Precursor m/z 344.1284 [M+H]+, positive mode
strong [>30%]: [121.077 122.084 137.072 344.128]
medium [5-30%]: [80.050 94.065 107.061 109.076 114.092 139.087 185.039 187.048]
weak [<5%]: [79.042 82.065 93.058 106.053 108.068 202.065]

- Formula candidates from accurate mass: C14H18F5NO3 (+1.3 ppm), C14H21N3O5S (+2.7 ppm), C12H23FNO7P (+4.4 ppm), C20H14FN5 (-6.4 ppm); 68 CHNOPSFCl formulas within 10 ppm
- So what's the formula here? C14H21N3O5S
- Which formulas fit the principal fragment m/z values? 185.039 C7H9N2O2S+, 122.084 C7H10N2+, 121.077 C7H9N2+, 114.092 C6H12NO+, 109.076 C6H9N2+, 107.061 C6H7N2+, 94.065 C6H8N+, 80.050 C5H6N+
- SMILES: COCC1(C(=O)O)CCCN1S(=O)(=O)c1ccc(N(C)C)nc1
- MS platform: Bruker timsTOF Pro 2
- CE: stepped 20/40/60 eV
- Collision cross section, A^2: 177.5
